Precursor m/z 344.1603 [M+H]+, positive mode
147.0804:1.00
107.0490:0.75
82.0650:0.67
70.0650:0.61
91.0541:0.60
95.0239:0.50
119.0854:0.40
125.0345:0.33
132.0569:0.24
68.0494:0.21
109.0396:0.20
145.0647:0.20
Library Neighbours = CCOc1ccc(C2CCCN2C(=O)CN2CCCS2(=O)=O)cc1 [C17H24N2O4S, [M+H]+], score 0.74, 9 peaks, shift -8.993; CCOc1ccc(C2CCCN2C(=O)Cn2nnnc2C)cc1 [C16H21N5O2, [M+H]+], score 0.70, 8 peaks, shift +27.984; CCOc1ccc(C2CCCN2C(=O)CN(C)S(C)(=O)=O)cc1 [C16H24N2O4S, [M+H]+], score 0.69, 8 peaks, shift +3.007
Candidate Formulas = C16H23F2N3OS (+0.1 ppm), C18H21N3O4 (-0.5 ppm), C10H23ClFN7O3 (-1.4 ppm), C11H18F5N7 (-4.0 ppm); 25 CHNOPSFCl formulas within 5 ppm
Formula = C18H21N3O4
Fragments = 147.0804 C10H11O+, 125.0345 C5H5N2O2+, 119.0854 C9H11+, 107.0490 C7H7O+, 95.0239 C4H3N2O+, 91.0541 C7H7+, 82.0650 C5H8N+, 70.0650 C4H8N+
Smiles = C1CCC(c2ccc(OCC)cc2)N1C(=O)Cn1ccc(C(=O)O)n1
Instrument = Orbitrap ID-X
Collision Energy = NCE 60
